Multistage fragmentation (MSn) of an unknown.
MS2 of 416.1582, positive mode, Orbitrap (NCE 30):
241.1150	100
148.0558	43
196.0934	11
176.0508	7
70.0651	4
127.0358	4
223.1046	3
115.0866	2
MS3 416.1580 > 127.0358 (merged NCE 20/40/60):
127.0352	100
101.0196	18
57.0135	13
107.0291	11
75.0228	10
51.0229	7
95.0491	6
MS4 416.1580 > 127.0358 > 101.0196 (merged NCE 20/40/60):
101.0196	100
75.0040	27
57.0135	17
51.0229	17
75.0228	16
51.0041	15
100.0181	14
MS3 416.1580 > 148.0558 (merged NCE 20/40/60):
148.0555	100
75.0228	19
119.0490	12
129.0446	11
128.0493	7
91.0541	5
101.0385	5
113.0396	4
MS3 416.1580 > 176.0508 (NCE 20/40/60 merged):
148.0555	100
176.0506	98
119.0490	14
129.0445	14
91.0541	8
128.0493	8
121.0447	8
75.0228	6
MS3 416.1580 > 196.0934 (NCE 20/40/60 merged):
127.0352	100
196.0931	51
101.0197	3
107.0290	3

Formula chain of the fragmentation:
C22H21F3N3O2+ -(C15H16FN3O2)-> C7H5F2+ -(C2H2)-> C5H3F2+
C22H21F3N3O2+ -(C13H14F2N2O2)-> C9H7FN+
C22H21F3N3O2+ -(C12H14F2N2O)-> C10H7FNO+
C22H21F3N3O2+ -(C11H9FN2O2)-> C11H12F2N+
1. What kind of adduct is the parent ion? [M+H]+
2. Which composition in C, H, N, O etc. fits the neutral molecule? C22H20F3N3O2
3. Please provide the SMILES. O=C(Cc1c[nH]c2ccc(F)cc12)NC1CCCN(Cc2ccc(F)cc2F)C1=O
